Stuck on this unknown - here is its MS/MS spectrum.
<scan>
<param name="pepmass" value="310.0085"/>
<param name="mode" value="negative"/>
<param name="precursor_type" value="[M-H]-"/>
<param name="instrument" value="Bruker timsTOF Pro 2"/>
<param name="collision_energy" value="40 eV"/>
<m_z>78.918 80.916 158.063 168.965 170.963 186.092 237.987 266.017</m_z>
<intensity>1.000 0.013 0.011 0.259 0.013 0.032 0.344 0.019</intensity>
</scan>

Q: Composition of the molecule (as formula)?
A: C13H14BrNO3
Q: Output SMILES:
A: Cc1cc(Br)ccc1C(=O)NC1(C(=O)O)CCC1
